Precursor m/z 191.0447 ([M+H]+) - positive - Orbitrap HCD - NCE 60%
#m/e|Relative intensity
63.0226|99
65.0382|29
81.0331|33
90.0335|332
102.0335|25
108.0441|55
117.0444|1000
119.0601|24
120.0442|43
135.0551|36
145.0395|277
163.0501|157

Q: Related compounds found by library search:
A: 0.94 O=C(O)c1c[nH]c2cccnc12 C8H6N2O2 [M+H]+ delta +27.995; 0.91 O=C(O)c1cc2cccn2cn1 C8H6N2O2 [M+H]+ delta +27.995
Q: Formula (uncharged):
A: C9H6N2O3
Q: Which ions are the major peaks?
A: 163.0501 C8H7N2O2+, 145.0395 C8H5N2O+, 117.0444 C7H5N2+
Q: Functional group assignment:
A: carboxylic acid, pyridine
Q: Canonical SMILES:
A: O=C(O)c1ccc2c(=O)[nH]ccc2n1
